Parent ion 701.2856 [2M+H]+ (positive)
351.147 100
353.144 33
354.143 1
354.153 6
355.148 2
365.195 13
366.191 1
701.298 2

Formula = C18H23ClN2O3
Fragments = 351.147 C18H24ClN2O3+
Instrument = Bruker timsTOF Pro 2
Collision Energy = 20 eV
Ccs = 261.2
